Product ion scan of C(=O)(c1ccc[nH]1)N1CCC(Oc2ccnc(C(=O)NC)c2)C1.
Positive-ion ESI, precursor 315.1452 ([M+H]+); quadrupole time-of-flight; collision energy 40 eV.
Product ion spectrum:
>30%:
94.0299 [C5H4NO+] 135.0560 [C7H7N2O+] 153.0668 [C7H9N2O2+]
5-30%:
70.0667 [C4H8N+] 96.0455 [C5H6NO+] 108.0457 [C6H6NO+] 122.0253 [C6H4NO2+] 163.0885 [C9H11N2O+]
<5%:
78.0349 [C5H4N+] 189.0668 [C10H9N2O2+]
